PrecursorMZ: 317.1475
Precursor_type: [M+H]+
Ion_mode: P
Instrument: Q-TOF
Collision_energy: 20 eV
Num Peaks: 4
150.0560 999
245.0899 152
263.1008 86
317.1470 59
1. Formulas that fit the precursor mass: C17H23ClF2O (-1.0 ppm), C15H19F3N2O2 (+1.1 ppm), C13H24N4OS2 (+3.4 ppm), C10H26ClN4O3P (-9.1 ppm), C11H15F3N8 (+9.6 ppm); 42 CHNOPSFCl formulas within 10 ppm
2. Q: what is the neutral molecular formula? C15H19F3N2O2
3. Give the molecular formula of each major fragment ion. 263.1008 C11H14F3N2O2+; 245.0899 C11H12F3N2O+; 150.0560 C8H8NO2+
4. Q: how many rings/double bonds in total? 6
5. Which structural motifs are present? amide; pyridine; trifluoromethyl
6. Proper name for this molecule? N-(cyclopropylmethyl)-4,6-dimethyl-2-oxo-N-(3,3,3-trifluoropropyl)-1,2-dihydropyridine-3-carboxamide
7. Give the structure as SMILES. C(F)(F)(F)CCN(CC1CC1)C(=O)c1c(C)cc(C)[nH]c1=O
